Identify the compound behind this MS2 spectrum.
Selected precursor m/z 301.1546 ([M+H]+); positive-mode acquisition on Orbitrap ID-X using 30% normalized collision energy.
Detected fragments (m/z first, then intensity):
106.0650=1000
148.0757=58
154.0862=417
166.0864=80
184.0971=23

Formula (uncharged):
C17H20N2O3
Deduced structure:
CC(=O)N(CN1C(=O)C2CCCCC2C1=O)c1ccccc1
